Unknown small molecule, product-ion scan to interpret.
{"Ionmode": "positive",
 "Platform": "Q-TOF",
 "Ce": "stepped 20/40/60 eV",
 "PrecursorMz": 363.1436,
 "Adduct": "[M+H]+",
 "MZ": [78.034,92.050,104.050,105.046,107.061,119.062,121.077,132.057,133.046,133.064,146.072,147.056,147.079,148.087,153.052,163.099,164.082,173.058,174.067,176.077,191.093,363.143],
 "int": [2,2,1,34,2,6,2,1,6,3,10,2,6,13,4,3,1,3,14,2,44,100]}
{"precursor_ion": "C18H18F3N4O+", "formula": "C18H17F3N4O", "smiles": "C(F)(F)(F)c1cccc(C(C)NC(=O)c2cc(C)nc3c2cnn3C)c1"}
